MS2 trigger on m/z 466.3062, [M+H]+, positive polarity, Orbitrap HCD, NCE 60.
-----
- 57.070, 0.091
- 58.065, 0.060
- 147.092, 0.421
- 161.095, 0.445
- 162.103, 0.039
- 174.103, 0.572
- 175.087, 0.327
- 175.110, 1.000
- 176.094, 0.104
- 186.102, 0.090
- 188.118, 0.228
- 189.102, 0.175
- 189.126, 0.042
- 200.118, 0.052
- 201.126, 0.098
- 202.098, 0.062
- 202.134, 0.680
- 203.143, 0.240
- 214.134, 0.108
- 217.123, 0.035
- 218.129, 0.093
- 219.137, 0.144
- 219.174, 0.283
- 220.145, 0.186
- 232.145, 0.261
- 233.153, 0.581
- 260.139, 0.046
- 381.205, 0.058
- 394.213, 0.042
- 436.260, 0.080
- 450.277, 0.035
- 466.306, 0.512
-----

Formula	C28H39N3O3
Precursor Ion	C28H40N3O3+
Fragments	233.153 C15H21O2+, 202.134 C12H16N3+, 175.110 C10H13N3+
Smiles	Cc1cc2nc(NCCCO)n(CC(=O)c3cc(C(C)(C)C)c(O)c(C(C)(C)C)c3)c2cc1C
